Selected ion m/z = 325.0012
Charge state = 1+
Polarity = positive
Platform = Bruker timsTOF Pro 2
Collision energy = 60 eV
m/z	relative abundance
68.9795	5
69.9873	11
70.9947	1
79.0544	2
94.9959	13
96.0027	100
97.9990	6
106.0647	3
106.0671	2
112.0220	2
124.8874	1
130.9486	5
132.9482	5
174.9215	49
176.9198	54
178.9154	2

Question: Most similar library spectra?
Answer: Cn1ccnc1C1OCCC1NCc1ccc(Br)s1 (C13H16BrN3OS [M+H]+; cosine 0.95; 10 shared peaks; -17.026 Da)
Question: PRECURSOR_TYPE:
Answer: [M+H]+
Question: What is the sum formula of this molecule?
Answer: C13H13BrN2OS
Question: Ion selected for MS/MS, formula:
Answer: C13H14BrN2OS+
Question: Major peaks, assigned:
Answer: 174.9215 C5H4BrS+; 96.0027 C5H4S+; 94.9959 C5H3S+
Question: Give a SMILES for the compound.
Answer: NC(=O)C(NCc1csc(Br)c1)c1ccccc1
